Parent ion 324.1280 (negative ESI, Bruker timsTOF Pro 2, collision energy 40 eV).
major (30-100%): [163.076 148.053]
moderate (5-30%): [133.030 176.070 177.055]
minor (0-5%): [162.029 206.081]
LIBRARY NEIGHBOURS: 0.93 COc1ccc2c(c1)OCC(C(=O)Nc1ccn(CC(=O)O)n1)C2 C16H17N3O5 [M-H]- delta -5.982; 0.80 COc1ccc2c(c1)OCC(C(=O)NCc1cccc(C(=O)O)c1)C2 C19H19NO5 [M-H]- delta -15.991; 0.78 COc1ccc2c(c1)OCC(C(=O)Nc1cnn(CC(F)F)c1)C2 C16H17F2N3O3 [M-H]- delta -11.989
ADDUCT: [M-H]-
FORMULA: C16H23NO4S
PRECURSOR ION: C16H22NO4S-
SMILES: COc1ccc2c(c1)OCC(C(=O)NC(CCO)CSC)C2
